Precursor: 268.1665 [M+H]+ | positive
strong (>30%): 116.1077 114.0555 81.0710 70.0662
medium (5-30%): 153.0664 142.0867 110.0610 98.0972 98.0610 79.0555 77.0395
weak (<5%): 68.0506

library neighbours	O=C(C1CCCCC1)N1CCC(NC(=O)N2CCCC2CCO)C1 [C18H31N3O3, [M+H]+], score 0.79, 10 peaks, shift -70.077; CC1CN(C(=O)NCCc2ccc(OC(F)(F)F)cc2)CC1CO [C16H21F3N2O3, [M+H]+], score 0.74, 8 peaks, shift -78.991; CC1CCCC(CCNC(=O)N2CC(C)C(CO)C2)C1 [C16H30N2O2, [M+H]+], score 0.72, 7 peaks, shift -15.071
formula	C13H21N3O3
fragments	116.1077 C6H14NO+, 114.0555 C5H8NO2+, 110.0610 C6H8NO+, 98.0972 C6H12N+, 98.0610 C5H8NO+, 81.0710 C6H9+, 79.0555 C6H7+, 70.0662 C4H8N+
smiles	c1(CCNC(=O)N2CCCC2CCO)cc(C)no1
instrument	Bruker timsTOF Pro 2
collision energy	40 eV
